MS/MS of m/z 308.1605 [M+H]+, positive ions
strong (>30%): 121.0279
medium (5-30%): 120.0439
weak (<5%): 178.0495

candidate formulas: C15H21N3O4 (+0.1 ppm), C10H21F4N3O3 (+4.3 ppm), C16H17N7 (-4.3 ppm); 10 CHNOPSFCl formulas within 5 ppm
formula: C15H21N3O4
smiles: c1(C(=O)N2CC(O)C(N(C)C)C2)ccc(OCC(N)=O)cc1
instrument: Orbitrap ID-X
collision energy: NCE 60%
